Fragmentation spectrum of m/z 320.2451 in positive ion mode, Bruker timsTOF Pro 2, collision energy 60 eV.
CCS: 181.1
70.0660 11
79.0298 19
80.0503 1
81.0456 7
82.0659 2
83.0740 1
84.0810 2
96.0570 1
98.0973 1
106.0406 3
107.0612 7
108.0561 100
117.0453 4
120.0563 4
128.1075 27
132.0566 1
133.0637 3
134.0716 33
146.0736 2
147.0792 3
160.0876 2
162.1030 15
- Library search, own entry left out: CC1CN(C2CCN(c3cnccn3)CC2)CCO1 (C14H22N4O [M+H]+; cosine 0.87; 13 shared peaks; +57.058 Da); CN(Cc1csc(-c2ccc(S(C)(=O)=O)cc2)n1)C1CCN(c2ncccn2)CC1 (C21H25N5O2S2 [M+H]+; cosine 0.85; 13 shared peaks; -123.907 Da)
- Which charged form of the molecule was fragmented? [M+H]+
- Monoisotopic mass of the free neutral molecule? 319.2372
- Possible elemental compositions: C17H29N5O (+1.9 ppm), C15H34N3O2P (-3.3 ppm), C14H33N5OS (-8.6 ppm); 7 CHNOPSFCl formulas within 10 ppm
- Deduce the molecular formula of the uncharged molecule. C17H29N5O
- Formula, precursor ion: C17H30N5O+
- Molecular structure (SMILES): CC1COCCN1CCN(C)C1CCN(c2cnccn2)CC1
